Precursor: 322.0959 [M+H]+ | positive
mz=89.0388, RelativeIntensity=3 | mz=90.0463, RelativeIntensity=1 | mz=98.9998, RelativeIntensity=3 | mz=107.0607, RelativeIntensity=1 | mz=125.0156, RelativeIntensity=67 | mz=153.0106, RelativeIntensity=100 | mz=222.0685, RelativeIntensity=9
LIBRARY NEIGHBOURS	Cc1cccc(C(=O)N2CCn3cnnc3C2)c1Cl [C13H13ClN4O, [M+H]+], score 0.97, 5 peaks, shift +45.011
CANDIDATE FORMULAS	C14H8FN9 (-0.1 ppm), C15H16ClN3O3 (+1.9 ppm), C16H19NO2S2 (+9.0 ppm); 66 CHNOPSFCl formulas within 10 ppm
FORMULA	C15H16ClN3O3
FRAGMENTS	222.0685 C12H13ClNO+, 153.0106 C8H6ClO+, 125.0156 C7H6Cl+
SMILES	Cc1ccc(Cl)cc1C(=O)NC1COCC1Oc1cn[nH]c1
NAME	5-chloro-2-methyl-N-[(3S,4S)-4-(1H-pyrazol-4-yloxy)oxolan-3-yl]benzamide
INSTRUMENT	Bruker timsTOF Pro 2
COLLISION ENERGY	40 eV
CCS	170.5
